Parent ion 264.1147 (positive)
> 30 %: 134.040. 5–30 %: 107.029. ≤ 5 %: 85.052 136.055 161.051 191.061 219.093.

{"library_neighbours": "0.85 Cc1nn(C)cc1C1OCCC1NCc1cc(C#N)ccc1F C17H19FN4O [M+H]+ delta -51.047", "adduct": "[M+H]+", "candidate_formulas": "C13H14FN3O2 (+1.6 ppm), C11H19FNO3P (-4.7 ppm), C8H15ClFN7 (+4.8 ppm); 15 CHNOPSFCl formulas within 10 ppm", "formula": "C13H14FN3O2", "fragments": "219.093 C12H12FN2O+, 134.040 C8H5FN+, 107.029 C7H4F+, 85.052 C4H7NO+", "rdbe": "8", "groups": "amide; tertiary amine; nitrile; benzene ring; morpholine; aryl fluoride", "smiles": "N#Cc1cc(F)ccc1CN1CCOCC1C(N)=O", "name": "4-[(2-cyano-4-fluorophenyl)methyl]morpholine-3-carboxamide", "instrument": "Bruker timsTOF Pro 2", "collision_energy": "40 eV", "ccs": "155.5"}
